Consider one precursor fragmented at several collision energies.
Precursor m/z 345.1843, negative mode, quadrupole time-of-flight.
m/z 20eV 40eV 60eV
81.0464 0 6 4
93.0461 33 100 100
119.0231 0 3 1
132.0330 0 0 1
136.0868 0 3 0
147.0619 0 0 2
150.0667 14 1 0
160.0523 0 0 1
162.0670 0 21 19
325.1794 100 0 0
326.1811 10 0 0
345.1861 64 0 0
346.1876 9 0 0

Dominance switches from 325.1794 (C17H21N6O-) to 93.0461 (C5H5N2-) across the collision energy range.
By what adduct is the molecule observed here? [M-H]-
What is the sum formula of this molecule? C17H23FN6O
What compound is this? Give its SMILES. CN(CC1CC(F)CN1Cc1nccn1C)C(=O)Nc1cccnc1
